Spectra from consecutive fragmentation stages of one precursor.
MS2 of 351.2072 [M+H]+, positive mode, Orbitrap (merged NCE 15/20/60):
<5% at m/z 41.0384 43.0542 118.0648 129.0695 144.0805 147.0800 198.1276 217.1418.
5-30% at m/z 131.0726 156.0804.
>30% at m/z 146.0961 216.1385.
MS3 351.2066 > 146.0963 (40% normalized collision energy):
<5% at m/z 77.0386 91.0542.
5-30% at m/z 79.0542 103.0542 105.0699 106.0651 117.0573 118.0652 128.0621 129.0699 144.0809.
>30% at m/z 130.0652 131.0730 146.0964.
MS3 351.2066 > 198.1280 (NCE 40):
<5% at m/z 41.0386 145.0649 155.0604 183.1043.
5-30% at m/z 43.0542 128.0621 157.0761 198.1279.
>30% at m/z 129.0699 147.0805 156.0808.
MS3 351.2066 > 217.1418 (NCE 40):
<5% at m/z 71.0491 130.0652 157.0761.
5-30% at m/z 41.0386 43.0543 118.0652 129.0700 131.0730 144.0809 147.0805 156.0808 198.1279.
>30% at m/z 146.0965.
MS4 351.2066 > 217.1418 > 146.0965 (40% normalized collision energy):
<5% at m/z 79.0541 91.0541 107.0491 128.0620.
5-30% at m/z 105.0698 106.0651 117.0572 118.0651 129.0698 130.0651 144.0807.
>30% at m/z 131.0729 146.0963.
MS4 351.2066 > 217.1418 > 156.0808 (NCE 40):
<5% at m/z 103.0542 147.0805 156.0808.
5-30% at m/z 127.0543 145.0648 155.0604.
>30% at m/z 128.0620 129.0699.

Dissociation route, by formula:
C22H27N2O2+ -(C12H15NO2)-> C10H12N+
C22H27N2O2+ -(C8H11NO2)-> C14H16N+
Suggest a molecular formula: C22H26N2O2. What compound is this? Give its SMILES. c1(N(C(C)=O)C2CC(C)N(C(=O)C(C)C)c3ccccc32)ccccc1. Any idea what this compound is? N-[2-methyl-1-(2-methylpropanoyl)-3,4-dihydro-2H-quinolin-4-yl]-N-phenylacetamide.
